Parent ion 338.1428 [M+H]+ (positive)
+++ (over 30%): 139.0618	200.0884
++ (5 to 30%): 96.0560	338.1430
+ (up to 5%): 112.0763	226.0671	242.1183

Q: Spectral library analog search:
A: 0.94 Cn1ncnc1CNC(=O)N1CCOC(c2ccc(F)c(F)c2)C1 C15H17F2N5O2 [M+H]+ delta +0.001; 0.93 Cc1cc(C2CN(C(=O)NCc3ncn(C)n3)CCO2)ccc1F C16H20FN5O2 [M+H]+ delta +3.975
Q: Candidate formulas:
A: C15H17F2N5O2 (+1.5 ppm), C15H25F2NOS2 (+2.8 ppm), C18H16FN5O (+4.9 ppm); 50 CHNOPSFCl formulas within 10 ppm
Q: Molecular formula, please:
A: C15H17F2N5O2
Q: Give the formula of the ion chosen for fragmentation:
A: C15H18F2N5O2+
Q: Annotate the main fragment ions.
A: 200.0884 C10H12F2NO+, 139.0618 C5H7N4O+, 96.0560 C4H6N3+
Q: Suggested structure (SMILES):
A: Cn1cnc(CNC(=O)N2CCOC(c3ccc(F)c(F)c3)C2)n1
Q: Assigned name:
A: 2-(3,4-difluorophenyl)-N-[(1-methyl-1H-1,2,4-triazol-3-yl)methyl]morpholine-4-carboxamide
Q: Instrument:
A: Bruker timsTOF Pro 2
Q: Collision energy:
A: 20 eV
Q: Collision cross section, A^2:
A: 172.8
